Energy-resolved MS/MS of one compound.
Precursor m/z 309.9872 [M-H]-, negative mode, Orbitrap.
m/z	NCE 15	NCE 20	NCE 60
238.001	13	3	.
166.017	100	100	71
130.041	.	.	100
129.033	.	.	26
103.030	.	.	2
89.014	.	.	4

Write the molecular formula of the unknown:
C11H6ClN3O6
Superclass/class:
Carboxylic acids and derivatives / Amino acids, peptides, and analogues
Assigned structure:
c1(NC(=O)C(=O)O)cc(C#N)cc(NC(=O)C(=O)O)c1Cl
Name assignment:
Lodoxamide
